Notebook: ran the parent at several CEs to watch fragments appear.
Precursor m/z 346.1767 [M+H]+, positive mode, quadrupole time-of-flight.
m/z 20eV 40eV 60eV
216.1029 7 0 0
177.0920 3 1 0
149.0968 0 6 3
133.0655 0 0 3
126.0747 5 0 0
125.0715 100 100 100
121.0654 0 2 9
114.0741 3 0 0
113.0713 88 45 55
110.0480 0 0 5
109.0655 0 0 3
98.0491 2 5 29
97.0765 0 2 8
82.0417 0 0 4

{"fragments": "125.0715 C6H9N2O+; 113.0713 C5H9N2O+; 98.0491 C4H6N2O+", "formula": "C18H23N3O4", "smiles": "COc1ccc(C2(C(=O)NCc3cn(C)nc3OC)CC(O)C2)cc1", "name": "(1r,3r)-3-hydroxy-N-[(3-methoxy-1-methyl-1H-pyrazol-4-yl)methyl]-1-(4-methoxyphenyl)cyclobutane-1-carboxamide"}
